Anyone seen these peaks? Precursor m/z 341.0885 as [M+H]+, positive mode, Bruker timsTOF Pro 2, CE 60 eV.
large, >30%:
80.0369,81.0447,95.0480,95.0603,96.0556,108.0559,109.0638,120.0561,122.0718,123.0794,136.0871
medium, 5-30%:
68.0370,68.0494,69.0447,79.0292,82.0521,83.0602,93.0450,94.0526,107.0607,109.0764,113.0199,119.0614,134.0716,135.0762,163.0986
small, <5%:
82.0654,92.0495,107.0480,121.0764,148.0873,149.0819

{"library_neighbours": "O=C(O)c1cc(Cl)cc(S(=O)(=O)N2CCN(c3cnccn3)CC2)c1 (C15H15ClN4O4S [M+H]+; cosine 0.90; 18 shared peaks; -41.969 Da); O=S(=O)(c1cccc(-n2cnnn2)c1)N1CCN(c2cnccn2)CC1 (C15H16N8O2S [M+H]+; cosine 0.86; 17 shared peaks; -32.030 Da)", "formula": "C14H14F2N4O2S", "fragments": "136.0871 C7H10N3+; 122.0718 C6H8N3+; 120.0561 C6H6N3+; 108.0559 C5H6N3+; 81.0447 C4H5N2+", "groups": "sulfonamide, benzene ring, piperazine, aryl fluoride", "smiles": "O=S(=O)(c1cc(F)cc(F)c1)N1CCN(c2cnccn2)CC1"}
